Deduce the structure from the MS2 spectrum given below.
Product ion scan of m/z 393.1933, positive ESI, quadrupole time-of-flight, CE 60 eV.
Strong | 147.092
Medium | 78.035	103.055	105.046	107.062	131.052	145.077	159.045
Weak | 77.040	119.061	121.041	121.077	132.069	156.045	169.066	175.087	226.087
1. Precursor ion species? [M+H]+
2. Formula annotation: C22H24N4O3
3. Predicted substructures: amide, lactam, tertiary amine, benzene ring, pyridine, furan
4. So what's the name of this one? 3-[(dimethylamino)methyl]-N-[2-oxo-1-(pyridin-3-yl)piperidin-3-yl]-1-benzofuran-2-carboxamide
5. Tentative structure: CN(C)Cc1c(C(=O)NC2CCCN(c3cccnc3)C2=O)oc2ccccc12
